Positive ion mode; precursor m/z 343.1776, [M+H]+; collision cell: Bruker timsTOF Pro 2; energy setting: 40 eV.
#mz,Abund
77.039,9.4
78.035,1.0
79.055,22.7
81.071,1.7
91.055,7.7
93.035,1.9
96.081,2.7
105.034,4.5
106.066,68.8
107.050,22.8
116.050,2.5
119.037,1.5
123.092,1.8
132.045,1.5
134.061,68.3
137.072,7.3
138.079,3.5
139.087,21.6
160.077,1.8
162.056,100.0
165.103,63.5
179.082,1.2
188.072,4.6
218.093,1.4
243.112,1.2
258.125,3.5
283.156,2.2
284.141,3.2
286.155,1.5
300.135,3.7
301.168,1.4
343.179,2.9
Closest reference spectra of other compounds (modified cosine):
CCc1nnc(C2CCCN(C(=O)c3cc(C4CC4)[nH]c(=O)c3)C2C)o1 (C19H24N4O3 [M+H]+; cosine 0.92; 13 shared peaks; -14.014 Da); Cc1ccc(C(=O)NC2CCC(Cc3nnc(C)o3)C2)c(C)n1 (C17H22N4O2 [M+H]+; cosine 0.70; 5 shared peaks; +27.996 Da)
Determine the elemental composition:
C18H22N4O3
Major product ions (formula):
165.103 C9H13N2O+; 162.056 C9H8NO2+; 134.061 C8H8NO+; 107.050 C7H7O+; 106.066 C7H8N+
Groups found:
amide, pyridine, piperidine
Deduced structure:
Cc1nnc(C2CCCN(C(=O)c3cc(C4CC4)[nH]c(=O)c3)C2C)o1
